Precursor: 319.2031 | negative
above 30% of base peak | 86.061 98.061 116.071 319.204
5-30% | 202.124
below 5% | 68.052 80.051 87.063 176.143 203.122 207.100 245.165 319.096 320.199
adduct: [M-H]-
formula: C18H28N2O3
fragments: 202.124 C13H16NO-, 116.071 C5H10NO2-, 98.061 C5H8NO-, 86.061 C4H8NO-
groups: alcohol; urea; benzene ring; morpholine
smiles: CCc1ccc(C(NC(=O)N2CCOC(CO)C2)C(C)C)cc1
instrument: Bruker timsTOF Pro 2
collision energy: 20 eV
ccs: 181.4
